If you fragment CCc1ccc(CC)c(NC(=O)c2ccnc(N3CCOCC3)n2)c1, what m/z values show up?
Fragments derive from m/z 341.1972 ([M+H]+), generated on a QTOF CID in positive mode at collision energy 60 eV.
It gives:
66.034(0.06) "C4H4N+"
67.030(0.06)
77.039(0.04) "C6H5+"
79.029(0.05) "C4H3N2+"
80.050(0.07)
91.054(0.04) "C7H7+"
93.045(1.00)
94.042(0.29) "C4H4N3+"
95.061(0.06)
105.070(0.09) "C8H9+"
120.056(0.18) "C6H6N3+"
122.072(0.16) "C6H8N3+"
130.065(0.04) "C9H8N+"
142.065(0.04) "C10H8N+"
143.073(0.49) "C10H9N+"
158.097(0.41) "C11H12N+"
164.082(0.14) "C8H10N3O+"
207.079(0.04)
249.114(0.06) "C15H13N4+"
263.130(0.03) "C16H15N4+"
Ion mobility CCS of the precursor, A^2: 191.4
